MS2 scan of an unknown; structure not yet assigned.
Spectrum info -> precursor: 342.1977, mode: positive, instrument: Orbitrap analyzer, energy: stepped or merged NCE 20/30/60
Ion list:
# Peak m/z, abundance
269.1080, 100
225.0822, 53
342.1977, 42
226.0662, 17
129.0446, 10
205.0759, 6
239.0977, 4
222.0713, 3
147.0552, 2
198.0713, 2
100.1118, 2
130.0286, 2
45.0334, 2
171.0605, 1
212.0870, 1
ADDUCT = [M+H]+
PRECURSOR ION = C20H25FN3O+
FRAGMENTS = 269.1080 C16H14FN2O+; 226.0662 C14H9FNO+; 225.0822 C14H10FN2+
NEUTRAL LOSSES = C4H11N (diethylamine) to 269.1080
FORMULA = C20H24FN3O
RDBE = 10
GROUPS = lactam, tertiary amine, aniline nitrogen, benzene ring, aryl fluoride
SMILES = N1(CCN(CC)CC)C(=O)c2ccccc2NC1c1cccc(F)c1
